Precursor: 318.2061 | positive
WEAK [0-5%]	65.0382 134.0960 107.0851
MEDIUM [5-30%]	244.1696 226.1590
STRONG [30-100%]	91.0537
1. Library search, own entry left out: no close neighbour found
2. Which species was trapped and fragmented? [M+H]+
3. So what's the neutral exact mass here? 317.1991
4. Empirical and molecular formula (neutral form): C19H27NO3
5. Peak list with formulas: 244.1696 C16H22NO+; 226.1590 C16H20N+; 91.0537 C7H7+
6. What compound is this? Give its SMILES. CCOC(=O)C12CCC(O)CC1CCN(Cc1ccccc1)C2
7. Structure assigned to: ethyl 2-benzyl-6-hydroxyoctahydro-8a(1H)-isoquinolinecarboxylate
8. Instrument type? Orbitrap ID-X
9. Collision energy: NCE 60%
